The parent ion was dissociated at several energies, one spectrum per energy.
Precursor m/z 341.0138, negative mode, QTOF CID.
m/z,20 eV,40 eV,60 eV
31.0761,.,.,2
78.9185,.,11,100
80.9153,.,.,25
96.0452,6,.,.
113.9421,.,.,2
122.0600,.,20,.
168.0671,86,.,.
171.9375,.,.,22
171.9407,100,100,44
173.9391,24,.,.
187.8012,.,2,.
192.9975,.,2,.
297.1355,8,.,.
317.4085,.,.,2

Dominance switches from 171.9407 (C5H3BrNO-) to 78.9185 (Br-) across the collision energy range.
Adduct	[M-H]-
Formula	C13H15BrN2O4
Name	(2R)-1-[3-(5-bromo-2-oxo-1,2-dihydropyridin-1-yl)propanoyl]pyrrolidine-2-carboxylic acid
Smiles	O=C(O)C1CCCN1C(=O)CCn1cc(Br)ccc1=O
